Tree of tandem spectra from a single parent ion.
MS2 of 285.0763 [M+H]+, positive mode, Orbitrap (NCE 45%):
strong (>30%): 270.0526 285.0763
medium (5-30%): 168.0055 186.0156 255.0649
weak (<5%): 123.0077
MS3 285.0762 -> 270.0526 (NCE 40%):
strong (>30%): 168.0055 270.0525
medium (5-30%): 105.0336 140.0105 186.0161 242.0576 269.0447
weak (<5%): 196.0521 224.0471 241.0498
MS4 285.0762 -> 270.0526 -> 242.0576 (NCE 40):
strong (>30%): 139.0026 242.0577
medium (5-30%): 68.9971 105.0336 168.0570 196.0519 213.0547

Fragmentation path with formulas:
C16H13O5+ -(CH3)-> C15H10O5+ -(CO)-> C14H10O4+
Formula: C16H12O5
What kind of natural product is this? Shikimates and Phenylpropanoids > Flavonoids > Flavones
Best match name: Negletein
Structure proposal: COc1cc2oc(-c3ccccc3)cc(=O)c2c(O)c1O
